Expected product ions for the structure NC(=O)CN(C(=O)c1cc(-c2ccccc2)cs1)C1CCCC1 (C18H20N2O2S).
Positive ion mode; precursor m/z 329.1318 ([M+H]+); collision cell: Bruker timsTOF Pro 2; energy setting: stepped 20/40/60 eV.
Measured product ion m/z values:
115.054 339
159.027 43 C10H7S+
187.022 999 C11H7OS+
189.018 45
284.111 26 C17H18NOS+
312.104 130 C18H18NO2S+
313.111 23 C18H19NO2S+
